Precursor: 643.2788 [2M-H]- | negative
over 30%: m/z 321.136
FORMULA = C18H18N4O2
FRAGMENTS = 321.136 C18H17N4O2-
INSTRUMENT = Bruker timsTOF Pro 2
COLLISION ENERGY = 20 eV
CCS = 267.8
